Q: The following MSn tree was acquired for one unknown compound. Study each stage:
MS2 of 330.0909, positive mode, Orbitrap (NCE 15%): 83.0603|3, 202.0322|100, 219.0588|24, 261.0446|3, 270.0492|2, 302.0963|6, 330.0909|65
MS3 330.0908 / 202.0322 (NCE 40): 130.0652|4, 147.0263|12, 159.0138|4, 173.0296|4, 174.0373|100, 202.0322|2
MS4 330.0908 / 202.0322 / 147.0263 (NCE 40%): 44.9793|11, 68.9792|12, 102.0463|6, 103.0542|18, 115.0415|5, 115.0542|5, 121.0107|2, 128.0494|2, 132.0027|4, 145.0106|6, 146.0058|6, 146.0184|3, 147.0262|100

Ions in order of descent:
C16H16N3O3S+, minus C5H8N2O2 gives C11H8NOS+, minus C2HNO gives C9H7S+
Q: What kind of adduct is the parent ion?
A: [M+H]+
Q: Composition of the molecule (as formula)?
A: C16H15N3O3S
Q: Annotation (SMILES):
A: Cc1csc(-c2cccc(C(=O)NC3CCC(=O)NC3=O)c2)n1
